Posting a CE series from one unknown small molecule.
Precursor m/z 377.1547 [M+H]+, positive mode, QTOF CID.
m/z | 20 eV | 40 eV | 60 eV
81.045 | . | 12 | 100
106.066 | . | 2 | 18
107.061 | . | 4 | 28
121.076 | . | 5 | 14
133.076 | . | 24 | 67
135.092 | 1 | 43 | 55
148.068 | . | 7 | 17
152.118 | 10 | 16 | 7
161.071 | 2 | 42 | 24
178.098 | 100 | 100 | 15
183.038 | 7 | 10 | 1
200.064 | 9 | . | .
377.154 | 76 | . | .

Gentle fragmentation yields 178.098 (C9H12N3O+) as the main ion, while stronger fragmentation makes 81.045 (C4H5N2+) the main ion.
1. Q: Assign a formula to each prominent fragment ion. 178.098 C9H12N3O+, 161.071 C9H9N2O+, 152.118 C8H14N3+, 148.068 C10H9F+, 135.092 C8H11N2+, 133.076 C8H9N2+, 121.076 C7H9N2+, 106.066 C7H8N+
2. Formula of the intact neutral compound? C19H22ClFN4O
3. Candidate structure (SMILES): O=C(NCC1(c2ccc(F)cc2Cl)CC1)N1CCCC(c2ccn[nH]2)C1
4. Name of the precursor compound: N-{[1-(2-chloro-4-fluorophenyl)cyclopropyl]methyl}-3-(1H-pyrazol-5-yl)piperidine-1-carboxamide
